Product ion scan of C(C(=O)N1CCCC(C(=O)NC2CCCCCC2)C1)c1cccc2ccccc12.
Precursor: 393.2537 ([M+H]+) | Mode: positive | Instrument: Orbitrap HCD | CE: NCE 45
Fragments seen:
|mass|RA|ion|
|:-:|:-:|:-:|
|84.080|59|C5H10N+|
|111.091|40|C6H11N2+|
|112.075|100|C6H10NO+|
|129.102|17|C6H13N2O+|
|141.069|48|C11H9+|
|225.196|68|C13H25N2O+|
|252.139|13|C17H18NO+|
|279.150|16|C18H19N2O+|
